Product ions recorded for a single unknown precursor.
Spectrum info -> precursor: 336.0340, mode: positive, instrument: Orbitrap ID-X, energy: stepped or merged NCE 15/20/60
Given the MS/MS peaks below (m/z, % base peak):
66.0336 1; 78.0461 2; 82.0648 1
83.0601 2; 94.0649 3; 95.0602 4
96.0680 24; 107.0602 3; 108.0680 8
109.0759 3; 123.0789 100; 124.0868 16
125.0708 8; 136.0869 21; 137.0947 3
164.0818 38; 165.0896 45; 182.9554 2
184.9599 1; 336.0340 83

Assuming [M+H]+, what neutral mass results? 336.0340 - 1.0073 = 335.0267 Da.
Elemental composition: C14H14BrN3O2, -0.6 ppm, RDBE 9.
Going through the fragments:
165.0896 C8H11N3O+, loss of C6H4BrO
164.0818 C8H10N3O+, loss of C6H5BrO
136.0869 C7H10N3+, loss of C7H5BrO2
124.0868 C6H10N3+, loss of C8H5BrO2
123.0789 C6H9N3+, loss of C8H6BrO2
108.0680 C6H8N2+, loss of C8H7BrNO2
95.0602 C5H7N2+, loss of C9H8BrNO2
These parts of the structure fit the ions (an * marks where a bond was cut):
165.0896 *CC(=O)Nc1nc(C)cc(C)n1
164.0818 *CC(=O)Nc1nc(C)cc(C)n1
124.0868 *Nc1nc(C)cc(C)n1
123.0789 *Nc1nc(C)cc(C)n1
Formula C14H14BrN3O2 - structure Cc1cc(C)nc(NC(=O)COc2ccc(Br)cc2)n1.
